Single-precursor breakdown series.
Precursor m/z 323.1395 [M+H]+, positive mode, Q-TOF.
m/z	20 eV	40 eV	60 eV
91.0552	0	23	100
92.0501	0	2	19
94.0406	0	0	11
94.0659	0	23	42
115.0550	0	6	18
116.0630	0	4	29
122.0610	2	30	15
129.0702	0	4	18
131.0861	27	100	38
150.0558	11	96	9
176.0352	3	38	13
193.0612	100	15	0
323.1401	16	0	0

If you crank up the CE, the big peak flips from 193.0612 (C9H9N2O3+) to 91.0552 (C7H7+).
{"formula": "C19H18N2O3", "smiles": "CC1(NC(=O)c2ccc3c(c2)NC(=O)CO3)Cc2ccccc2C1"}
